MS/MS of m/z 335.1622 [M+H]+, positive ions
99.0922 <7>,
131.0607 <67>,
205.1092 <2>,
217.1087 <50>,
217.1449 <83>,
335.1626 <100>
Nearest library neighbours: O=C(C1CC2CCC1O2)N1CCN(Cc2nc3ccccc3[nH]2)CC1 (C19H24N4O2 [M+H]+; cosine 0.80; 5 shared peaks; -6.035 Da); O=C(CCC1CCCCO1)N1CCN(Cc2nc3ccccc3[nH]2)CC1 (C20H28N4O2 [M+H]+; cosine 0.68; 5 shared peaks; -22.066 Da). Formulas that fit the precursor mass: C15H19FN6O2 (-1.3 ppm), C18H18N6O (+2.1 ppm), C19H23FO4 (-9.3 ppm), C10H25ClF2N6S (+9.3 ppm); 48 CHNOPSFCl formulas within 10 ppm. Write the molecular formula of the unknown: C18H18N6O. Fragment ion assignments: 217.1449 C12H17N4+, 217.1087 C11H13N4O+, 131.0607 C8H7N2+. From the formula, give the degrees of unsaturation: 13. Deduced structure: O=C(c1cc(C#N)c[nH]1)N1CCN(Cc2nc3ccccc3[nH]2)CC1. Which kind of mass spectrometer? Bruker timsTOF Pro 2. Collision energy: 20 eV. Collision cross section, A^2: 186.8.
